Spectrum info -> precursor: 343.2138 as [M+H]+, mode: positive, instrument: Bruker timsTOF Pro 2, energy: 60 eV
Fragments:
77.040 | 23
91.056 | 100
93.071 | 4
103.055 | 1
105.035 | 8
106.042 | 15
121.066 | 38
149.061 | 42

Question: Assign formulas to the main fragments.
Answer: 149.061 C9H9O2+; 121.066 C8H9O+; 105.035 C7H5O+; 91.056 C7H7+; 77.040 C6H5+
Question: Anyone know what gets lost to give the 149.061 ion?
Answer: C10H18N4
Question: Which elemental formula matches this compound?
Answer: C19H26N4O2
Question: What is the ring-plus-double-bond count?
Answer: 9
Question: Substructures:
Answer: amide; methoxy; benzene ring; piperidine
Question: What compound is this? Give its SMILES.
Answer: COc1cc(C(=O)N2CCC(c3nncn3C(C)C)CC2)ccc1C
